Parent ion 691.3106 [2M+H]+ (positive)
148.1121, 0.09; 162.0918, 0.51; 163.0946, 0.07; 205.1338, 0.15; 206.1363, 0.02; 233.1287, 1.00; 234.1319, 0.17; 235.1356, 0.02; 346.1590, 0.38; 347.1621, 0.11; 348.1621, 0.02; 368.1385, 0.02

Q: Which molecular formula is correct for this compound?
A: C18H23N3O2S
Q: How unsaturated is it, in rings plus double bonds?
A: 9
Q: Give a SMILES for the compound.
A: CC(C)Nc1cccc(C(=O)N(C)CC(=O)NCc2cccs2)c1
Q: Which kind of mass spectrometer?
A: Bruker timsTOF Pro 2
Q: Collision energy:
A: stepped 20/40/60 eV
Q: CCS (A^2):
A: 257.8
